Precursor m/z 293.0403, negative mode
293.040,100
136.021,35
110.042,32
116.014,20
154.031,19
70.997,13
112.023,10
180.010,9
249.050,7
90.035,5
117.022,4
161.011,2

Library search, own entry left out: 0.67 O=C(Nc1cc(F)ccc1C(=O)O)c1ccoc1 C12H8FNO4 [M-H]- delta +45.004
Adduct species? [M-H]-
Determine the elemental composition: C13H11FN2O3S
Which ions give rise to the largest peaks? 136.021 C7H3FNO-, 116.014 C7H2NO-, 110.042 C6H5FN-
Deduced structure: Cc1nc(CC(=O)Nc2ccc(C(=O)O)c(F)c2)cs1
Instrument: Bruker timsTOF Pro 2
Energy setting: stepped 20/40/60 eV
Collision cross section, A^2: 166.7
